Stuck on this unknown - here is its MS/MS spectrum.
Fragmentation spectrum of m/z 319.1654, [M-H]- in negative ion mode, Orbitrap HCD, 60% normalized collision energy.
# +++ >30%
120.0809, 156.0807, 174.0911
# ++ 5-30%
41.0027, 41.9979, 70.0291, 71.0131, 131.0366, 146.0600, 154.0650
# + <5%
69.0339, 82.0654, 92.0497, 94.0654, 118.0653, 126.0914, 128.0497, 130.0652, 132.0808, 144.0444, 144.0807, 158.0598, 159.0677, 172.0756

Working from [M-H]-: M = 319.1654 + 1.0073 = 320.1727 Da.
Exam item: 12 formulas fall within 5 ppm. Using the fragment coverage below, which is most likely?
C11H25N6O3P +0.3 ppm, 44%
C18H25FN2S +1.3 ppm, 63%
C10H21FN8O3 +1.9 ppm, 92%
C17H24N2O4 -2.9 ppm, 100%
C15H23F3N2O2 +4.7 ppm, 44%
Flag: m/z 144.0807 has no C10H21FN8O3-derived formula; C17H24N2O4 gives C10H10N-.
Most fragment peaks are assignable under C17H24N2O4, so it is kept (-2.9 ppm, RDBE 7).
The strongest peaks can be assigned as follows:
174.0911 C11H12NO-, loss of C6H11NO3
156.0807 C11H10N-, loss of C6H13NO4
146.0600 C9H8NO-, loss of C8H15NO3
120.0809 C8H10N-, loss of C9H13NO4
41.0027 C2HO-, loss of C15H22N2O3
Putative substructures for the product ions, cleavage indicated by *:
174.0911 *C(*)CC(=O)Nc1ccccc1CC
146.0600 *C(=O)Nc1ccccc1CC
120.0809 *Nc1ccccc1CC
Pretty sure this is 4-(2-ethylanilino)-4-oxo-2-(oxolan-2-ylmethylamino)butanoic acid, C17H24N2O4, SMILES CCc1ccccc1NC(=O)CC(NCC1CCCO1)C(=O)O.
